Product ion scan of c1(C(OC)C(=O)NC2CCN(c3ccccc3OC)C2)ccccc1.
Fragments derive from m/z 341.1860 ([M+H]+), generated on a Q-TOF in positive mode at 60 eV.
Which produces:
30-100%	77.0389 [C6H5+],91.0548 [C7H7+],120.0452 [C7H6NO+],121.0528 [C7H7NO+],121.0654 [C8H9O+],133.0528 [C8H7NO+],134.0607 [C8H8NO+],136.0767 [C8H10NO+],159.0687 [C10H9NO+],160.0760 [C10H10NO+],174.0920 [C11H12NO+]
5-30%	130.0660 [C9H8N+]
Ion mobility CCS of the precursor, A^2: 181.3
